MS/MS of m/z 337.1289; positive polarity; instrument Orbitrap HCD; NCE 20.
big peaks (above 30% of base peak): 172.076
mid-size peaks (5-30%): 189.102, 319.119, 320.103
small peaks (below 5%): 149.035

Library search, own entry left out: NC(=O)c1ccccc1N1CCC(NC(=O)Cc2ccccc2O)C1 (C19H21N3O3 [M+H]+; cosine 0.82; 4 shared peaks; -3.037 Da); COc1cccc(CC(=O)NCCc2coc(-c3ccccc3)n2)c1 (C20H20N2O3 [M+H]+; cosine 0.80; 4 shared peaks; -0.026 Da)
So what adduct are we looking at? [M+H]+
Formula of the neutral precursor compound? C18H16N4O3
Write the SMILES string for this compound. c1ccc2cc(CNC(=O)c3cccnc3C(N)=O)c(=O)n(C)c2c1
